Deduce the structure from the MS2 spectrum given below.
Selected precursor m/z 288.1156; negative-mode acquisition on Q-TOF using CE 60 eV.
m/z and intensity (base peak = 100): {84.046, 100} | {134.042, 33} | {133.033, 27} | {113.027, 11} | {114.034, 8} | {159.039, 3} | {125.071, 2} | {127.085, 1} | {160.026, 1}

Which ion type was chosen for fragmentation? [M-H]-. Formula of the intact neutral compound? C15H16FN3O2. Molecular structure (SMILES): CNC(=O)C1CCN(C(=O)c2c[nH]c3cccc(F)c23)C1.
